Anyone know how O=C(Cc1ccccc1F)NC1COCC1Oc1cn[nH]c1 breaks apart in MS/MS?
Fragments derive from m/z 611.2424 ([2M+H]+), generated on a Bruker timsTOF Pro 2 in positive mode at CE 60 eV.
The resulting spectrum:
HIGH (over 30%):
109.0452 [C7H6F+], 170.0938
MID (5 to 30%):
96.0451, 123.0560, 135.0564, 152.0838, 153.0668
LOW (up to 5%):
107.0626, 126.0664 [C5H8N3O+]
Collision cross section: 231.7
